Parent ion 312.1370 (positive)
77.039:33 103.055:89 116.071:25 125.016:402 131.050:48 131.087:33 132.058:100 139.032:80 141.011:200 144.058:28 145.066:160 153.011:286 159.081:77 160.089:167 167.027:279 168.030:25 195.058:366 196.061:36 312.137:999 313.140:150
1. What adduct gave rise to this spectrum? [M+H]+
2. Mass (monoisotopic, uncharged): 311.1288
3. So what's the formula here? C16H22ClNO3
4. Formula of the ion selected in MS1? C16H23ClNO3+
5. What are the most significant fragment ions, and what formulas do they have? 195.058 C11H12ClO+, 167.027 C9H8ClO+, 159.081 C11H11O+, 153.011 C8H6ClO+, 145.066 C10H9O+, 141.011 C7H6ClO+, 139.032 C8H8Cl+, 125.016 C7H6Cl+
6. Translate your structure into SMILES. OCC1CC(O)CN1Cc1cc(Cl)ccc1OCC1CC1
7. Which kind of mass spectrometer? Bruker timsTOF Pro 2
8. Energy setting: stepped 20/40/60 eV
9. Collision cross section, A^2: 171.2
